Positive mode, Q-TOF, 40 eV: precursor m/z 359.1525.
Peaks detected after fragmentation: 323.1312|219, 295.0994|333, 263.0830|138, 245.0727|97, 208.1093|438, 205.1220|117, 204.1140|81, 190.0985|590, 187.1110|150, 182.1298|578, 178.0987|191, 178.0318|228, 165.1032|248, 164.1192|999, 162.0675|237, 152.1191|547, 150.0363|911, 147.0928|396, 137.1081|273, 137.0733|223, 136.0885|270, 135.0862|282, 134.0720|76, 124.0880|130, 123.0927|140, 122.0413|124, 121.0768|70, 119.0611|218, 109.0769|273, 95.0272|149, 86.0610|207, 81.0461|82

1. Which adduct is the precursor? [M+H]+
2. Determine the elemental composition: C18H19FN4O3
3. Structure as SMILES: CCn1nccc1C1OCCC1NC(=O)Cc1noc2ccc(F)cc12
